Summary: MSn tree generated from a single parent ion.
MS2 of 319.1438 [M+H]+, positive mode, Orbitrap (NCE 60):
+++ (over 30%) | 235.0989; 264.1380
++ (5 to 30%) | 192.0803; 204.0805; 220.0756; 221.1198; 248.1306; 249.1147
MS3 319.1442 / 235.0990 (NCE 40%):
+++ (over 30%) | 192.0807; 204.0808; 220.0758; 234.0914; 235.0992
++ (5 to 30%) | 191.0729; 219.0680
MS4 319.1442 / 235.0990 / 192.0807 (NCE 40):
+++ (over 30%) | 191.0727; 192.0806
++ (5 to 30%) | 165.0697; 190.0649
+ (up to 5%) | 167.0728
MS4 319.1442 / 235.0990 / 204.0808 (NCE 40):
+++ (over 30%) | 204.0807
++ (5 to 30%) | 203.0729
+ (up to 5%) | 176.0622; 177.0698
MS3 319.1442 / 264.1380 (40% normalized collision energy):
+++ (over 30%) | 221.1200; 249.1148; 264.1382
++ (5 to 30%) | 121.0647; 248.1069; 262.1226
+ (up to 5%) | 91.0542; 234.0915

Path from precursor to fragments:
C20H19N2O2+, minus C4H6NO gives C16H13NO+, minus C2H3O gives C14H10N+
C20H19N2O2+, minus C4H6NO gives C16H13NO+, minus CH3O gives C15H10N+
C20H19N2O2+, minus C2HNO gives C18H18NO+
FORMULA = C20H18N2O2
SMILES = COc1cccc(-c2cc(C(=O)NC3CC3)c3ccccc3n2)c1
NAME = N-cyclopropyl-2-(3-methoxyphenyl)quinoline-4-carboxamide
